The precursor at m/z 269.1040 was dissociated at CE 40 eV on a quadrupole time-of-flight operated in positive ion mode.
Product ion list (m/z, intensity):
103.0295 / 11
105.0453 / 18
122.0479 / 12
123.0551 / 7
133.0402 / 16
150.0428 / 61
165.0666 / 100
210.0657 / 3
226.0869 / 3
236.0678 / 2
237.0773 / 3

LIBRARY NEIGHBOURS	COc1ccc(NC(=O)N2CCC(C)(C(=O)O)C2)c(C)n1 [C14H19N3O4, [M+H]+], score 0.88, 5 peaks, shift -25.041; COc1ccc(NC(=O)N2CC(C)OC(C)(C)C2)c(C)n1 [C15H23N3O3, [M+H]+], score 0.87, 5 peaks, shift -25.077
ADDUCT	[M+H]+
FORMULA	C14H12N4O2
FRAGMENTS	165.0666 C8H9N2O2+; 150.0428 C7H6N2O2+; 105.0453 C6H5N2+
SMILES	COc1ccc(NC(=O)c2ccc(C#N)cn2)c(C)n1
